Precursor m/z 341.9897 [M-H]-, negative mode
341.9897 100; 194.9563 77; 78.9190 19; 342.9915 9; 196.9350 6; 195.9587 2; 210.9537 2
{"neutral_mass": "342.9956", "formula": "C15H10BrN3O2", "groups": "amide, benzene ring, pyridine, aryl bromide", "name": "N-(4-bromopyridin-2-yl)-3-phenyl-1,2-oxazole-5-carboxamide", "smiles": "O=C(Nc1cc(Br)ccn1)c1cc(-c2ccccc2)no1", "instrument": "Bruker timsTOF Pro 2", "collision_energy": "20/40/60 eV combined", "ccs": "174.6"}
